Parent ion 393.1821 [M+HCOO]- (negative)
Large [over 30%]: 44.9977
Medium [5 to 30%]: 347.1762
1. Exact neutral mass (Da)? 348.1838
2. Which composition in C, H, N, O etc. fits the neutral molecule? C22H24N2O2
3. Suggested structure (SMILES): CCn1cc(C(=O)NCC2(C(O)c3ccccc3)CC2)c2ccccc21
4. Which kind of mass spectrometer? Orbitrap ID-X
5. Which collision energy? NCE 20%
